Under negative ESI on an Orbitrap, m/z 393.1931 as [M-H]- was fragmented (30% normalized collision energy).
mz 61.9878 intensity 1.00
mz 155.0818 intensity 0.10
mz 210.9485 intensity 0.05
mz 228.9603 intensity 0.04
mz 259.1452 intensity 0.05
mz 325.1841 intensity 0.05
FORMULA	C22H26N4O3
